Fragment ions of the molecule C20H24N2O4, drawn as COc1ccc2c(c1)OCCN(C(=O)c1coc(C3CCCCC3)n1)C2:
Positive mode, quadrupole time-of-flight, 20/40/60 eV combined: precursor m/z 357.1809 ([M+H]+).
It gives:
strong (>30%): 221.1294
medium (5-30%): 177.1029 178.0883
weak (<5%): 83.0863 95.0245 95.0861 96.0085 122.0970 150.0920
Collision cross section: 189.4
